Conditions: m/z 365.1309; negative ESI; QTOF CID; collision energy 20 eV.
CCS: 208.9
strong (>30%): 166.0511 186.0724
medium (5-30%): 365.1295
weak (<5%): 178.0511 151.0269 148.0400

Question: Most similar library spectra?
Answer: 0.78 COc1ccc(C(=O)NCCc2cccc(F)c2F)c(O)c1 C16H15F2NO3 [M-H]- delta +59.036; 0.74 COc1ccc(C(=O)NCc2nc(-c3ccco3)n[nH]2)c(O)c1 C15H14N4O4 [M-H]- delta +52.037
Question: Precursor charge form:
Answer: [M-H]-
Question: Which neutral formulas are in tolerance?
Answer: C21H19FN2O3 (+0.6 ppm), C17H23F4O2P (+2.7 ppm), C10H22ClF3N6O3 (-3.3 ppm), C15H20FN6O2P (+3.4 ppm), C19H18F4N2O (+7.2 ppm); 94 CHNOPSFCl formulas within 10 ppm
Question: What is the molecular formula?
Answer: C21H19FN2O3
Question: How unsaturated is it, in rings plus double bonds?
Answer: 13
Question: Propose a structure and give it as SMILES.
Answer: COc1ccc(C(=O)N2CC=C(c3c[nH]c4cc(F)ccc34)CC2)c(O)c1
Question: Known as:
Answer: 2-[4-(6-fluoro-1H-indol-3-yl)-1,2,3,6-tetrahydropyridine-1-carbonyl]-5-methoxyphenol
